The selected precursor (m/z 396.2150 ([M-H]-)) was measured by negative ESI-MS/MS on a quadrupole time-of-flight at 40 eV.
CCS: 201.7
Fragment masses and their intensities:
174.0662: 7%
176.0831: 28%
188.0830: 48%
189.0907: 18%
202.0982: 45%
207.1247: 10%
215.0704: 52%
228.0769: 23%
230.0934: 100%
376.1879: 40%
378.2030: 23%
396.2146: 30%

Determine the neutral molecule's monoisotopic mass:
397.2226
What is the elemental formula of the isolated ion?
C20H26N7O2-
Fragment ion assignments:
230.0934 C12H12N3O2-; 202.0982 C11H12N3O-; 188.0830 C10H10N3O-
Peak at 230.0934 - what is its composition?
C12H12N3O2-
Interpret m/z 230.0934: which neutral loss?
C8H14N4
What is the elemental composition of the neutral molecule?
C20H27N7O2
RDBE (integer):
11
Which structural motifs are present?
amide; aniline nitrogen; pyridine; pyrazole; pyrimidine
Proposed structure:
Cc1cc(CNC(=O)CCc2c(C)c3c(C)nn(C)c3[nH]c2=O)nc(N(C)C)n1
